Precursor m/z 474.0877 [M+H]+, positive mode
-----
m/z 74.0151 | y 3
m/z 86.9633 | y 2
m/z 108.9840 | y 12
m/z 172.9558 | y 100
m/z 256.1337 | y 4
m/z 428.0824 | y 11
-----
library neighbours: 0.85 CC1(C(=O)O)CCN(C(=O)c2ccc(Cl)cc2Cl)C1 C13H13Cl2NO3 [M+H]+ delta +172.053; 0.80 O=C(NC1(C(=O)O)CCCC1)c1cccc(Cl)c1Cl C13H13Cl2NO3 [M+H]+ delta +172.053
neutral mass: 473.0797
candidate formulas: C23H21ClFN3OS2 (+1.2 ppm), C24H21Cl2NO5 (+1.6 ppm), C21H9F6N7 (-4.1 ppm); 201 CHNOPSFCl formulas within 5 ppm
formula: C24H21Cl2NO5
neutral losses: CH2O2 (formic acid (or H2O + CO)) to 428.0824
rdbe: 14
class: Amino acids, peptides, and analogues
groups: carboxylic acid; amide; methoxy; benzene ring; aryl chloride
smiles: COc1cccc(OC)c1-c1ccc(CC(NC(=O)c2c(Cl)cccc2Cl)C(=O)O)cc1
instrument: Orbitrap ID-X, MSn scans merged into one pseudo-MS2
collision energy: NCE 15/20/40/60 merged
